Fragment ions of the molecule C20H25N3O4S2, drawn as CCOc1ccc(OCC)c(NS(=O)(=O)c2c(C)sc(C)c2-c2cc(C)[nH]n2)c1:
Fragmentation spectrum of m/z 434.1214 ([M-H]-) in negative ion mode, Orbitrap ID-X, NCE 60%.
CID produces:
79.9813 [9] "H2NO2S-"
122.0251 [24]
134.0251 [100]
153.0495 [53]
177.0496 [27] "C9H9N2S-"
191.0652 [19] "C10H11N2S-"
192.0128 [12]
238.0626 [9]
277.0861 [10]
278.0939 [28]
285.0708 [8]
312.0817 [20]
